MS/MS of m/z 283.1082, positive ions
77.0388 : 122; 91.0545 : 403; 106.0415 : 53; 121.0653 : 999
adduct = [M+H]+
formula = C16H14N2O3
precursor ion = C16H15N2O3+
fragments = 121.0653 C8H9O+; 91.0545 C7H7+; 77.0388 C6H5+
groups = methoxy, benzene ring
smiles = COc1cccc(COc2ccccc2-c2nnco2)c1
instrument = Bruker timsTOF Pro 2
collision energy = 40 eV
ccs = 159.5
